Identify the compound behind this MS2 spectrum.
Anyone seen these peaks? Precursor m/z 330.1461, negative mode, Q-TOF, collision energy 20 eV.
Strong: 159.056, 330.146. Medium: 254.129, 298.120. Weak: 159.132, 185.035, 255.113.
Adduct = [M-H]-
Precursor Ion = C17H20N3O4-
Neutral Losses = CH4O (methanol) to 298.120
Formula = C17H21N3O4
Groups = ester, amide, methoxy, benzene ring
Smiles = COC(=O)C(CC(C)C)NC(=O)Cc1n[nH]c(=O)c2ccccc12
